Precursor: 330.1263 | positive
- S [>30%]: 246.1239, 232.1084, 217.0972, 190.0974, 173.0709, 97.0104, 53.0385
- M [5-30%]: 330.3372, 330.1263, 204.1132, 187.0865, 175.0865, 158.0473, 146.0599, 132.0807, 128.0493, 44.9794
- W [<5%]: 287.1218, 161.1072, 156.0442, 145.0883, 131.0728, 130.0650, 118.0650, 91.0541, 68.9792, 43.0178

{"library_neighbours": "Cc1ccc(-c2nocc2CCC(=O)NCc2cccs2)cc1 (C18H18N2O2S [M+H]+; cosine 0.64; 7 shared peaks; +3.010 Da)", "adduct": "[M+H]+", "formula": "C17H19N3O2S", "fragments": "190.0974 C10H12N3O+; 173.0709 C10H9N2O+; 97.0104 C5H5S+", "smiles": "CC(=O)N1CCc2ccc(NC(=O)NCc3cccs3)cc2C1", "instrument": "Orbitrap ID-X, MSn scans merged into one pseudo-MS2", "collision_energy": "merged NCE 15/20/40/60"}
